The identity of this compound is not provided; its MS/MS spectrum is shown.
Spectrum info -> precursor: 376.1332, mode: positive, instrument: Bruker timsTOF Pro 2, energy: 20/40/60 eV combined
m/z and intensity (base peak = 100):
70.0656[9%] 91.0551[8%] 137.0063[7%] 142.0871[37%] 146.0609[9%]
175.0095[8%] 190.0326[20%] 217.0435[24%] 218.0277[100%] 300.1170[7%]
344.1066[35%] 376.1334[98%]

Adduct [M+H]+ -> M = 376.1332 - 1.0073 = 375.1259 Da
Mass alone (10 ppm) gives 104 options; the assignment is C18H21N3O4S, error +1.7 ppm, RDBE 10.
Key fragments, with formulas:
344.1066 C17H18N3O3S+, loss of methanol (CH4O)
300.1170 C16H18N3OS+, loss of C2H4O3
218.0277 C11H8NO2S+, loss of C7H14N2O2
217.0435 C11H9N2OS+, loss of C7H13NO3
190.0326 C10H8NOS+, loss of C8H14N2O3
175.0095 C9H5NOS+, loss of C9H17N2O3
142.0871 C7H12NO2+, loss of C11H10N2O2S
91.0551 C7H7+, loss of C11H15N3O4S
70.0656 C4H8N+, loss of C14H14N2O4S
Portions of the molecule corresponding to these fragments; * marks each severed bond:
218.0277 *C(=O)c1csc(-c2ccccc2OC)n1
190.0326 *c1csc(-c2ccccc2OC)n1
175.0095 *Oc1ccccc1-c1nc(*)cs1
142.0871 *C1CCN(C(=O)OC)CC1
Formula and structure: C18H21N3O4S; c1(OC)ccccc1-c1nc(C(=O)NC2CCN(C(=O)OC)CC2)cs1
